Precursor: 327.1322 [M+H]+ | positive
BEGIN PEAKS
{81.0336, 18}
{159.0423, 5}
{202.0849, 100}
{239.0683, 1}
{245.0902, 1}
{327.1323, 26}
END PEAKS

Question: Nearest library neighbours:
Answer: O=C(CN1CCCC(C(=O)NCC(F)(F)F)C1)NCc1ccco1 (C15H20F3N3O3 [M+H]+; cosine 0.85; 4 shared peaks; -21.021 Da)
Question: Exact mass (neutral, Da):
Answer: 326.1242
Question: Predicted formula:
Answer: C16H17F3N2O2
Question: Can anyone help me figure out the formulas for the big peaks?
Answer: 202.0849 C10H11F3N+, 159.0423 C8H6F3+, 81.0336 C5H5O+
Question: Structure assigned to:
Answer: N-[(furan-2-yl)methyl]-2-[methyl({[4-(trifluoromethyl)phenyl]methyl})amino]acetamide
Question: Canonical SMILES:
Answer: CN(CC(=O)NCc1ccco1)Cc1ccc(C(F)(F)F)cc1
Question: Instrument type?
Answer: Bruker timsTOF Pro 2
Question: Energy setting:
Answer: 20 eV
Question: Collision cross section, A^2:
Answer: 175.7
